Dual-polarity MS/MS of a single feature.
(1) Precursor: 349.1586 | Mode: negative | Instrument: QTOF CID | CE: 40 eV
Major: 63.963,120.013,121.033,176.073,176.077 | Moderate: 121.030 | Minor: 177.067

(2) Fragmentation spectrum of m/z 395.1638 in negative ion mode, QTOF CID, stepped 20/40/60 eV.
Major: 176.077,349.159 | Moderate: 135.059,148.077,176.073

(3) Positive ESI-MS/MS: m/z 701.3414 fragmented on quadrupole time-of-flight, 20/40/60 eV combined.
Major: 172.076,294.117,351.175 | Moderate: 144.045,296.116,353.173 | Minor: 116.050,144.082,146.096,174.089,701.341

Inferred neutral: 350.1659 from 349.1586 as [M-H]-, 350.1656 from 395.1638 as [M+HCOO]-, 350.1671 from 701.3414 as [2M+H]+
What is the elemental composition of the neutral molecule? C18H26N2O3S
Fragment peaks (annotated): from the [2M+H]+ precursor, 294.117 C15H20NO3S+; 172.076 C11H10NO+; 144.045 C9H6NO+; 116.050 C8H6N+
Structure, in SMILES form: CCCCS(=O)(=O)N(Cc1ccc(C(=O)NC2CC2)cc1)C1CC1
